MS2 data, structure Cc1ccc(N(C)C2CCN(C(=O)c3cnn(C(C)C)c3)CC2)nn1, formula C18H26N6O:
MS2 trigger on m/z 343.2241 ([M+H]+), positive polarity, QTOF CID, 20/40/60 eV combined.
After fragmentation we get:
95.0247 100 C4H3N2O+, 124.0878 8 C6H10N3+, 137.0718 71 C7H9N2O+, 220.1446 6 C12H18N3O+, 233.1398 7 C12H17N4O+, 343.2247 67 C18H27N6O+
Collision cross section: 189.5
